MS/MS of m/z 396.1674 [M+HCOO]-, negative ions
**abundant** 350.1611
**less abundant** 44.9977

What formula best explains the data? C19H21N5O2. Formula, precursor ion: C20H22N5O4-. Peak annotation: 350.1611 C19H20N5O2-. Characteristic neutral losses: CH2O2 (formic acid from the adduct) to 350.1611. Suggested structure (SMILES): O=C(NC1CC(Cn2cccn2)CC1O)c1cccc(-c2ccn[nH]2)c1. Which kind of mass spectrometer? Orbitrap ID-X. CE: NCE 20.
